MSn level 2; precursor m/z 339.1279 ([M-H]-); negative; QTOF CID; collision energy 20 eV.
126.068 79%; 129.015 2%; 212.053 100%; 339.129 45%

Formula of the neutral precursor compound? C15H18F2N4O3
Parent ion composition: C15H17F2N4O3-
Compound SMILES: Oc1c(F)cc(C(=O)NC(C)(C)c2noc(CN(C)C)n2)cc1F
Which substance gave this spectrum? N-(2-{5-[(dimethylamino)methyl]-1,2,4-oxadiazol-3-yl}propan-2-yl)-3,5-difluoro-4-hydroxybenzamide
